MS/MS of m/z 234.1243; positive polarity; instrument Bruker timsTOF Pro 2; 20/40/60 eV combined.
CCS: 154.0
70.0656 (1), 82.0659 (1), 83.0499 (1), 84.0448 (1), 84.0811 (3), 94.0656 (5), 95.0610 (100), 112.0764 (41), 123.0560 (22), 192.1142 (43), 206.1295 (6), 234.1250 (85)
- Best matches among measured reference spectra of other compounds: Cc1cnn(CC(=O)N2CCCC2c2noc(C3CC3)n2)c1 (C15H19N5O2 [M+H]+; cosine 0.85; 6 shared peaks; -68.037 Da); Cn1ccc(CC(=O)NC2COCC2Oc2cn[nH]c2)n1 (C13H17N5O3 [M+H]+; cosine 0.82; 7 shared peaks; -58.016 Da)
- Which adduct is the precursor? [M+H-CH3OH]+
- Neutral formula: C13H19N3O3
- Peak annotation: 206.1295 C11H16N3O+, 192.1142 C10H14N3O+, 123.0560 C6H7N2O+, 112.0764 C6H10NO+, 95.0610 C5H7N2+, 94.0656 C6H8N+
- Are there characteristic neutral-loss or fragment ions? 84.0811 = tetrahydropyridinium (piperidine type)
- Give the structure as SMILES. COC(C(=O)N1CCC2CC2(O)C1)c1cnn(C)c1
